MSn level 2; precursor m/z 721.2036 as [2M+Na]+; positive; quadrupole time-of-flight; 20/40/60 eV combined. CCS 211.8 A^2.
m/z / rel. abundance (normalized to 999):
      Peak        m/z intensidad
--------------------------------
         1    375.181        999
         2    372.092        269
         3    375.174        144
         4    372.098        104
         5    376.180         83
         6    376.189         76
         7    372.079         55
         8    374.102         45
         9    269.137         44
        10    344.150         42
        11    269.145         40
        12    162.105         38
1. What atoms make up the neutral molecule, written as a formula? C19H15N3O4
2. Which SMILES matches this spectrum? c1(C(=O)N2CC(=O)Nc3ccccc32)ccc(N2C(=O)CCC2=O)cc1
3. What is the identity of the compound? 1-[4-(3-oxo-1,2,3,4-tetrahydroquinoxaline-1-carbonyl)phenyl]pyrrolidine-2,5-dione
